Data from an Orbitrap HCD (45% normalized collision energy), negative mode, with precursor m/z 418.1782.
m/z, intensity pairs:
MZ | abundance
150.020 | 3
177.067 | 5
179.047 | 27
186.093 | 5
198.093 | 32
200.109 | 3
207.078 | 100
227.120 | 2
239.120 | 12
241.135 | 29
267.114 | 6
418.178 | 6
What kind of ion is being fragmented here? [M-H]-. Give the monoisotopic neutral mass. 419.1845. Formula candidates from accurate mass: C24H25N3O4 (+2.3 ppm), C21H29ClF3NO2 (+3.8 ppm), C24H25F4NO (-4.2 ppm); 61 CHNOPSFCl formulas within 5 ppm. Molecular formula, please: C24H25N3O4. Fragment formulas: 241.135 C15H17N2O-; 207.078 C10H11N2O3-; 198.093 C13H12NO-. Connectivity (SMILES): Cc1cc(C)c2[nH]c3c(c(=O)c2c1)CN(CC(=O)Nc1ccc2c(c1)OCCO2)CC3.
